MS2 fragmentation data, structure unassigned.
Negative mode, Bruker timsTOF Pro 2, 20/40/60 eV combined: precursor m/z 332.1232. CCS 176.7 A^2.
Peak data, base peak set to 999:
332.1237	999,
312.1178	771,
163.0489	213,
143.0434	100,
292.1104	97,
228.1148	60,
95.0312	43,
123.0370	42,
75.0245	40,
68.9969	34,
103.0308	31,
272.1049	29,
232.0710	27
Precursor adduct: [M-H]-. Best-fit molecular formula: C14H18F3N3O3. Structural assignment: Cc1nn(CC(F)(F)F)cc1C(=O)NC1CC(CCC(=O)O)C1.
